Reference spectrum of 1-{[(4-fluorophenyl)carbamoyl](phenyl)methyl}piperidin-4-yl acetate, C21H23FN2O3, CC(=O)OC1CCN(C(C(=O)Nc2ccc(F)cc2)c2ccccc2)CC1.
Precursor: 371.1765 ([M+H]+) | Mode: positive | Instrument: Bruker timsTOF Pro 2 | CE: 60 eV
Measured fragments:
major, 30-100%: 91.0544 [C7H7+],95.0293 [C6H4F+],118.0656 [C8H8N+],122.0405 [C7H5FN+],150.0357 [C8H5FNO+],172.1130,200.0877 [C13H11FN+]. minor, 0-5%: 75.0227 [C6H3+],77.0382 [C6H5+],84.0806 [C5H10N+],104.0495 [C7H6N+],180.0813 [C13H10N+],183.0606,185.0645,198.0719 [C13H9FN+],232.1338 [C14H18NO2+].
Ion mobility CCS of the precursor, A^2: 195.1
